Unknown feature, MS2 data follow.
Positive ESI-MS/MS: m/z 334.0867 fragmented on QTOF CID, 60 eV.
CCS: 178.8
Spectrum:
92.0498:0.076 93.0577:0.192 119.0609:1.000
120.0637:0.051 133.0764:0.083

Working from [M+H]+: M = 334.0867 - 1.0073 = 333.0794 Da.
Formula: C15H15N3O4S, +3.3 ppm, RDBE 10 (one of 80 candidates at 10 ppm).
Main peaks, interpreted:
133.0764 C8H9N2+, loss of C7H7NO4S
119.0609 C7H7N2+, loss of C8H9NO4S
93.0577 C6H7N+, loss of C9H9N2O4S
92.0498 C6H6N+, loss of C9H10N2O4S
Candidate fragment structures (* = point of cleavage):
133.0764 *N1c2ccncc2CC1C
119.0609 *C1Cc2cnccc2N1*
93.0577 *Cc1cnccc1*
92.0498 *Cc1cnccc1*
Match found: C15H15N3O4S / COC(=O)c1ccc(S(=O)(=O)N2c3ccncc3CC2C)cn1
